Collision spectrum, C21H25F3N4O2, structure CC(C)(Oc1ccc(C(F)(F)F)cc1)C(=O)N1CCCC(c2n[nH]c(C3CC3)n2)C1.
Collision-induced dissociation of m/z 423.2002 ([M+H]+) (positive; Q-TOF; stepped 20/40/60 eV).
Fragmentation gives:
strong (>30%): 191.1298 261.1713 [C14H21N4O+] 423.2016 [C21H26F3N4O2+]
medium (5-30%): 69.0338 [C4H5O+] 136.0876 162.1033 176.1188 [C10H14N3+] 193.1452 [C10H17N4+] 205.1452 [C11H17N4+] 233.1760 [C13H21N4+]
weak (<5%): 163.1009 164.1190 203.0679 [C10H10F3O+]
